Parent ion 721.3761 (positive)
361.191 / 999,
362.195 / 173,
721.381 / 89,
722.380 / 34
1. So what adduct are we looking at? [2M+H]+
2. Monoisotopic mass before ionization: 360.1838
3. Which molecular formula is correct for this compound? C23H24N2O2
4. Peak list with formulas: 361.191 C23H25N2O2+
5. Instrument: Bruker timsTOF Pro 2
6. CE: 20 eV
7. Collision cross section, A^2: 271.5
